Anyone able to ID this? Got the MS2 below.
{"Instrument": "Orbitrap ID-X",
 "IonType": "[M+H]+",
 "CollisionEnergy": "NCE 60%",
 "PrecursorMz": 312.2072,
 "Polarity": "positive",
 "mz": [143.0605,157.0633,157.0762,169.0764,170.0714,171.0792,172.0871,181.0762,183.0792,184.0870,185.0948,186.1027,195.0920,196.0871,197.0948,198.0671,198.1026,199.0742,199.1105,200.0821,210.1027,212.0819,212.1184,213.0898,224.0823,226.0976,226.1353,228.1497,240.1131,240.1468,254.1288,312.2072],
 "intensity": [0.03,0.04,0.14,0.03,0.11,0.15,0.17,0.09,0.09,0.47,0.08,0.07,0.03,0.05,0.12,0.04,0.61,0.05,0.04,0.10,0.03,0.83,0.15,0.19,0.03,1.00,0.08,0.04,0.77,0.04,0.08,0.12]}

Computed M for [M+H]+: 312.2072 - 1.0073 = 311.1999
Filtering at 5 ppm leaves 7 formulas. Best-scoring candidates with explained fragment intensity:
C11H27ClFN7 -0.4 ppm, 54%
C19H25N3O +0.5 ppm, 98%
C9H23F2N9O +1.8 ppm, 78%
C11H29N5O3S +2.6 ppm, 15%
C14H25F4N3 +4.7 ppm, 9%
The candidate C19H25N3O wins on explained fragment intensity; error +0.5 ppm, RDBE 9.
Product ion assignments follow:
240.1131 C14H14N3O+, loss of C5H12
226.0976 C13H12N3O+, loss of C6H14
212.0819 C12H10N3O+, loss of C7H16
198.1026 C12H12N3+, loss of C7H14O
184.0870 C11H10N3+, loss of C8H16O
Matched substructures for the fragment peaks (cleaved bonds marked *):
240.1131 *c1nc(N)c(C#N)c(-c2ccco2)c1CCCC
Class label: Pyridines and derivatives / 3-pyridinecarbonitriles
Record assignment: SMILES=CCCCCc1nc(N)c(C#N)c(-c2ccco2)c1CCCC; formula=C19H25N3O
